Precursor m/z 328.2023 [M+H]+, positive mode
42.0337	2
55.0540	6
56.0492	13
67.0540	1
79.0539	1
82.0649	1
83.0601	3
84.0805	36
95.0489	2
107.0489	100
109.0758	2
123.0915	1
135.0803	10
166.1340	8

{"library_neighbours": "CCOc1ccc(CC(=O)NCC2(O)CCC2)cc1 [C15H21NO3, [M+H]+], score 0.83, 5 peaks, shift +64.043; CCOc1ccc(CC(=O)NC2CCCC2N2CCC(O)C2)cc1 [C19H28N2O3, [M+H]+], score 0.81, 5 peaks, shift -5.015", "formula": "C19H25N3O2", "precursor_ion": "C19H26N3O2+", "groups": "amide; benzene ring; piperidine; pyrazole", "smiles": "CCOc1ccc(CC(=O)N2CCC(c3ccnn3C)CC2)cc1", "instrument": "Orbitrap ID-X", "collision_energy": "NCE 60"}
